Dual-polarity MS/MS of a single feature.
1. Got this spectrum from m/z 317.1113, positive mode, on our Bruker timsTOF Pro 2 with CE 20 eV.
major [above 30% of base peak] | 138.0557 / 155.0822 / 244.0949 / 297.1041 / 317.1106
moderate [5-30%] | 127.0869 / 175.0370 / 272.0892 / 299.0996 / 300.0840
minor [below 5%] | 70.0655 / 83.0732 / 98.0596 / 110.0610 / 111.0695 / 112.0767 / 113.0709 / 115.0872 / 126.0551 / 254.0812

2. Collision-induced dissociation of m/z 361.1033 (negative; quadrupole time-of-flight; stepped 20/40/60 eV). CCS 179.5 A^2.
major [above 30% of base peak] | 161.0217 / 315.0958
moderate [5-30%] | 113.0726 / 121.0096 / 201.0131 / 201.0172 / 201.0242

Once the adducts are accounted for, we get 316.1040 from 317.1113 as [M+H]+, 316.1051 from 361.1033 as [M+HCOO]-.
Formula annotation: C14H15F3N2O3. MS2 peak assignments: from the [M+H]+ precursor, 300.0840 C14H13F3NO3+, 297.1041 C14H15F2N2O3+, 272.0892 C13H13F3NO2+, 244.0949 C12H13F3NO+, 175.0370 C8H6F3O+. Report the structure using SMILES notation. NC(=O)C1CCN(C(=O)COc2ccc(C(F)(F)F)cc2)C1.
